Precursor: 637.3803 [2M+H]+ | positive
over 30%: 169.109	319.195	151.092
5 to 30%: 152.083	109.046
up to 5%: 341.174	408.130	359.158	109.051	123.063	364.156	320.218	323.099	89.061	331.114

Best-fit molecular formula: C17H23FN4O
What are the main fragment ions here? 169.109 C7H13N4O+; 151.092 C10H12F+; 109.051 C4H5N4+
Compute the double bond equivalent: 8
Give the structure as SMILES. Cc1c(C(=O)NC(c2ccccc2F)C(C)C)nnn1C(C)C
MS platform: Bruker timsTOF Pro 2
CE: 40 eV
Collision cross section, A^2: 244.3
